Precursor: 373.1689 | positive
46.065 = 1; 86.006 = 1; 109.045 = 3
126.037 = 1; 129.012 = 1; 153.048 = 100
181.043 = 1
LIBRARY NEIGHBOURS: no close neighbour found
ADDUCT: [M+H]+
NEUTRAL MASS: 372.1620
FORMULA: C19H24N4O2S
FRAGMENTS: 153.048 C7H9N2S+
SMILES: CN(C)C(=O)C(Cc1ccccc1)NC(=O)C1CCCN1c1nccs1
INSTRUMENT: Orbitrap ID-X
COLLISION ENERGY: 60% (normalized)
